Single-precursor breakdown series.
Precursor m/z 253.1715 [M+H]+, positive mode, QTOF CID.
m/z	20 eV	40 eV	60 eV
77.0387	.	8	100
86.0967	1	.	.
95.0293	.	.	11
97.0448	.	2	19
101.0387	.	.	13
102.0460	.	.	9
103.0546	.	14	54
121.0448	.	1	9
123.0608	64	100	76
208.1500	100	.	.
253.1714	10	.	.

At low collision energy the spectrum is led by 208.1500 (C13H19FN+); at high energy, 77.0387 (C6H5+) takes over.
Annotated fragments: 208.1500 C13H19FN+; 123.0608 C8H8F+; 103.0546 C8H7+; 101.0387 C8H5+; 97.0448 C6H6F+; 95.0293 C6H4F+; 77.0387 C6H5+
Molecular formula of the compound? C14H21FN2O
Suggested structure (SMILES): CC(C)(C)C(NCc1cc(F)ccc1C)C(N)=O
